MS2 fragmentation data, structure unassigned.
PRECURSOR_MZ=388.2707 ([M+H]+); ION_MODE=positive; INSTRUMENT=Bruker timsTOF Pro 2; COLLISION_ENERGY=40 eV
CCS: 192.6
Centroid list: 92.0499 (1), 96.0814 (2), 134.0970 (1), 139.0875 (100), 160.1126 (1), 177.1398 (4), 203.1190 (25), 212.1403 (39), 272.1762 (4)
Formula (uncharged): C21H33N5O2. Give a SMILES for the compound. CN(C)C(=O)CN1CCC(NC(=O)N2CCC(Cc3cccnc3)CC2)CC1.
